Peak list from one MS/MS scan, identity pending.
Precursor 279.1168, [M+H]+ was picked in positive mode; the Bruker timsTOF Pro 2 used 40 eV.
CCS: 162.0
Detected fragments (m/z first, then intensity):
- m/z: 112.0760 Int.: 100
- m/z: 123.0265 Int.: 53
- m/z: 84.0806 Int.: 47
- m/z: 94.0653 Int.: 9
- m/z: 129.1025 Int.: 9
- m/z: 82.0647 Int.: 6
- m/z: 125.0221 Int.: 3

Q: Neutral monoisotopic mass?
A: 278.1089
Q: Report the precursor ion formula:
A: C14H19N2O2S+
Q: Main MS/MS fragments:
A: 129.1025 C6H13N2O+, 123.0265 C7H7S+, 112.0760 C6H10NO+, 94.0653 C6H8N+, 84.0806 C5H10N+, 82.0647 C5H8N+
Q: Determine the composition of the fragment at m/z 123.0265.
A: C7H7S+
Q: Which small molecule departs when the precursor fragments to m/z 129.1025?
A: C8H6OS
Q: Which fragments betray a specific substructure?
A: 84.0806 = tetrahydropyridinium (piperidine type)
Q: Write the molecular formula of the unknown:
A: C14H18N2O2S
Q: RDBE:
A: 7
Q: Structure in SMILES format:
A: NC(=O)C1CCN(C(=O)CSc2ccccc2)CC1
